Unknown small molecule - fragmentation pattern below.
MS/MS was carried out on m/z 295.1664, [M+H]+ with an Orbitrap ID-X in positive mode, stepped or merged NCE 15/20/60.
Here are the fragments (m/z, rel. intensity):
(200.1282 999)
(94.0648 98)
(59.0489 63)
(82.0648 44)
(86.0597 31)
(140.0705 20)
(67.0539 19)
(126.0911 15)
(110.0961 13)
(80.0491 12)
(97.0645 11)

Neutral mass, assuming [M+H]+: 295.1664 - 1.0073 = 294.1591 Da.
The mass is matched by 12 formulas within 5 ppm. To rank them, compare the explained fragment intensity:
C8H22N8O2S +1.6 ppm, 100%
C15H22N2O4 +4.0 ppm, 100%
C13H24F2N2OS +4.7 ppm, 98%
C12H23FN2O5 +0.1 ppm, 90%
Result: C15H22N2O4 (+4.0 ppm, RDBE 6). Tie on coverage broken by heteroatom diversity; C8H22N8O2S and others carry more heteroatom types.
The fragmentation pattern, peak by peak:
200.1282 C10H18NO3+, loss of C5H5NO
94.0648 C6H8N+, loss of C9H15NO4
86.0597 C4H8NO+, loss of C11H15NO3
82.0648 C5H8N+, loss of C10H15NO4
59.0489 C3H7O+, loss of C12H16N2O3
Interpreted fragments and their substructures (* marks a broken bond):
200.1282 *CC1CC(OC)CN1C(=O)COCC
59.0489 *COCC
Answer: C15H22N2O4, CCOCC(=O)N1CC(OC)CC1COc1cccnc1
